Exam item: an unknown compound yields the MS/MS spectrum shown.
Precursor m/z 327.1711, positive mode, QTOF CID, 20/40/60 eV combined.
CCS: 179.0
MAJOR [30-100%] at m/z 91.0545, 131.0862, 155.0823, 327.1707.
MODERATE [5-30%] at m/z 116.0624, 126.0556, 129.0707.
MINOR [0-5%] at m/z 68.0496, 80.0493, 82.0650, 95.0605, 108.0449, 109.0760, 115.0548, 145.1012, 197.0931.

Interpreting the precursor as [M+H]+ gives M = 327.1711 - 1.0073, i.e. 326.1638 Da.
Within 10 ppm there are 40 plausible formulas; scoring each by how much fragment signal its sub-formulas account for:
C16H23FN2O4 -1.1 ppm, 97%
C19H22N2O3 +2.4 ppm, 97%
C13H23N6O2P +5.6 ppm, 97%
C12H19FN8O2 +7.1 ppm, 99%
Fragment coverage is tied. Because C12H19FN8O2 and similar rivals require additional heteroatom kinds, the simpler C19H22N2O3 is chosen (+2.4 ppm; RDBE 10).
Fragment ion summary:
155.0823 C7H11N2O2+, loss of C12H12O
131.0862 C10H11+, loss of C9H12N2O3
126.0556 C6H8NO2+, loss of C13H15NO
116.0624 C9H8+, loss of C10H15N2O3
91.0545 C7H7+, loss of C12H16N2O3; benzyl/tropylium
These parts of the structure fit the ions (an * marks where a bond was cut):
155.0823 *N1CC(c2cc(CO)on2)C1
131.0862 *C1CCCc2ccccc21
116.0624 *CCCc1ccccc1*
91.0545 *Cc1ccccc1*
Formula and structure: C19H22N2O3; O=C(CC1CCCc2ccccc21)N1CC(c2cc(CO)on2)C1
